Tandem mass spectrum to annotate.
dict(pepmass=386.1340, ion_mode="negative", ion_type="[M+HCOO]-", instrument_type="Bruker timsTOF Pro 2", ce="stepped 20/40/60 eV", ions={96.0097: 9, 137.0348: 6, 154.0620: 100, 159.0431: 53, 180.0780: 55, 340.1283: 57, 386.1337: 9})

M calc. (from [M+HCOO]-): 386.1340 - 44.9982 = 341.1358 Da
Formula: C16H18F3N3O2, +2.0 ppm, RDBE 8 (one of 57 candidates at 10 ppm).
Fragment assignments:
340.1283 C16H17F3N3O2-, loss of formic acid from the adduct (CH2O2)
180.0780 C8H10N3O2-, loss of C9H9F3O2
159.0431 C8H6F3-, loss of C9H13N3O4
154.0620 C6H8N3O2-, loss of C11H11F3O2
137.0348 C6H5N2O2-, loss of C11H14F3NO2
Fragmentation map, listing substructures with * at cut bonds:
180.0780 *C(C)NC(=O)NCc1cc(C)no1
159.0431 *Cc1ccc(C(F)(F)F)cc1
154.0620 *NC(=O)NCc1cc(C)no1
137.0348 *C(=O)NCc1cc(C)no1
Spectrum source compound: Cc1cc(CNC(=O)NC(C)Cc2ccc(C(F)(F)F)cc2)on1, C16H18F3N3O2.
Other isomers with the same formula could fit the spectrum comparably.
